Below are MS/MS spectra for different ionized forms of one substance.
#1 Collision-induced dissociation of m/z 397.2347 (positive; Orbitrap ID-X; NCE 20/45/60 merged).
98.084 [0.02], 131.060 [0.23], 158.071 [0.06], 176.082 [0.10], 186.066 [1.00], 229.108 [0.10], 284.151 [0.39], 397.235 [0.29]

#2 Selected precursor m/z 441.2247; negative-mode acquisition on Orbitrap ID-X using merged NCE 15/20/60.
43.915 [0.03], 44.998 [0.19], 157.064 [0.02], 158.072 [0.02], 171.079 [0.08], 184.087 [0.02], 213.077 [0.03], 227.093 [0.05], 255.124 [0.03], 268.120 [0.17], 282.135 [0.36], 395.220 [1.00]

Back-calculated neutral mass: 396.2274 from 397.2347 as [M+H]+; 396.2265 from 441.2247 as [M+HCOO]-.
FORMULA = C21H28N6O2
FRAGMENTS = from the [M+H]+ precursor, 284.151 C15H18N5O+, 229.108 C12H13N4O+, 186.066 C10H8N3O+, 176.082 C9H10N3O+, 131.060 C8H7N2+
SMILES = CNc1ncnc2cc(C(=O)N3CCN(CC(=O)N4CCCCC4)CC3)ccc12
